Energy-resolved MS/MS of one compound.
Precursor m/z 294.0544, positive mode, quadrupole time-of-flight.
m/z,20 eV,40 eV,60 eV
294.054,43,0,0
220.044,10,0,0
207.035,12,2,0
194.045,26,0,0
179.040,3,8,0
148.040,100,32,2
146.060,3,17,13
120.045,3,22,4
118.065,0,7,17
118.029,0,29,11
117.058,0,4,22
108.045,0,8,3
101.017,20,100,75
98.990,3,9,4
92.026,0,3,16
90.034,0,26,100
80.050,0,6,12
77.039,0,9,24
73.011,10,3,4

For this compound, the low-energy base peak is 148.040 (C8H6NO2+) and the high-energy base peak is 90.034 (C6H4N+).
Adduct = [M+H]+
Fragments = 194.045 C9H8NO4+; 148.040 C8H6NO2+; 120.045 C7H6NO+; 118.029 C7H4NO+; 101.017 C3H5N2S+; 90.034 C6H4N+; 80.050 C5H6N+; 77.039 C6H5+
Formula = C12H11N3O4S
Smiles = Cc1nnsc1C(=O)Nc1cccc(OCC(=O)O)c1
